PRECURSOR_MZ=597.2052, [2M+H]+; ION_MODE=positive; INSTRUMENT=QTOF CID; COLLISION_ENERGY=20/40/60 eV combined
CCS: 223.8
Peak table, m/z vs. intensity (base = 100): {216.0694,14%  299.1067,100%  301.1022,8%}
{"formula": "C13H18N2O4S", "fragments": "216.0694 C9H14NO3S+", "smiles": "CS(=O)(=O)c1ccc(OCCNC(=O)NC2CC2)cc1", "name": "3-cyclopropyl-1-[2-(4-methanesulfonylphenoxy)ethyl]urea"}
